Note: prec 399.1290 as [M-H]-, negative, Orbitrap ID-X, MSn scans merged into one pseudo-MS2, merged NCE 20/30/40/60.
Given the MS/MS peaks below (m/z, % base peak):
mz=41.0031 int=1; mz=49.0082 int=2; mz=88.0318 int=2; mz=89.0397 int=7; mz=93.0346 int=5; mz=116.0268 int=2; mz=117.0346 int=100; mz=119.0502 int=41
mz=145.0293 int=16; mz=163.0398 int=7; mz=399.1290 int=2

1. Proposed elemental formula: C18H24O10
2. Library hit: Regaloside H
3. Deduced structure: O=C(C=Cc1ccc(O)cc1)OC(CO)COC1OC(CO)C(O)C(O)C1O
